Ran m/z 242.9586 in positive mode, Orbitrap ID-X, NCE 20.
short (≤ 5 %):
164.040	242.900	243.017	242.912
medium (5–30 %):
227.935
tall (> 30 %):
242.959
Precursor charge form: [M+H]+. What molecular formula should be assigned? C8H7BrN2S. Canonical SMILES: c1cc2nc(SC)[nH]c2cc1Br. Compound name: 6-bromo-2-methylsulfanyl-1H-benzimidazole.
